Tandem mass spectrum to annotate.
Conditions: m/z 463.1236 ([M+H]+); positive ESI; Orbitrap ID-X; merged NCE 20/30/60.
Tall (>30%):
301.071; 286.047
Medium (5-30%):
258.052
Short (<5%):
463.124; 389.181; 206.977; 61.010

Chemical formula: C22H22O11
Suggested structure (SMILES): COc1ccc(-c2cc(=O)c3c(O)cc(OC4OC(CO)C(O)C(O)C4O)cc3o2)cc1O
